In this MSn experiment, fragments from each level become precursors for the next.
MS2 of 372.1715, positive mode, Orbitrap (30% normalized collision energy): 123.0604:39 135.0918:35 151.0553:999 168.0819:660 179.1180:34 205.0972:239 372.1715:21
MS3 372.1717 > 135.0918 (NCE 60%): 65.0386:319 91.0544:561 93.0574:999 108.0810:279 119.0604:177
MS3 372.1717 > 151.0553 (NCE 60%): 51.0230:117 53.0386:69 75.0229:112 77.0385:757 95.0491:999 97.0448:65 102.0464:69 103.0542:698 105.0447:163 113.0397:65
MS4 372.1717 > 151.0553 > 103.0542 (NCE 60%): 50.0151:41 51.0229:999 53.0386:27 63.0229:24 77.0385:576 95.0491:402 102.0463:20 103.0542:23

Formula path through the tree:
C20H23FN3O3+ -(C12H12FNO3)-> C8H11N2+
C20H23FN3O3+ -(C11H15N3O2)-> C9H8FO+ -(CHFO)-> C8H7+
adduct	[M+H]+
formula	C20H22FN3O3
smiles	CC(=O)Nc1c(C)cc(NC(=O)NC2COc3ccc(F)cc3C2)cc1C
